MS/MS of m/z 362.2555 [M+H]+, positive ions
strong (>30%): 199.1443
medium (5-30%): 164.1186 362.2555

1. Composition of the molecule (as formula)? C19H31N5O2
2. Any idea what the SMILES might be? C1CN(C(=O)NCC2CN(CC(C)C)CCO2)CCN1c1ccccn1
3. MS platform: Bruker timsTOF Pro 2
4. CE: 20 eV
5. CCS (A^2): 188.4
